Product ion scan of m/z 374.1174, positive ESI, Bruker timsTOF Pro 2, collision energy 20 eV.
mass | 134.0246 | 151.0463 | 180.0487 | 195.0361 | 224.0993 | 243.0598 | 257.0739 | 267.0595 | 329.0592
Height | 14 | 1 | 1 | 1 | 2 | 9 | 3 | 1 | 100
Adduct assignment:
[M+H]+
So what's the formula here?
C18H19N3O4S
IHD?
11
Structure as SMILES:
CCNC(=O)c1c(NC(=O)c2ccccc2[N+](=O)[O-])sc2c1CCCC2
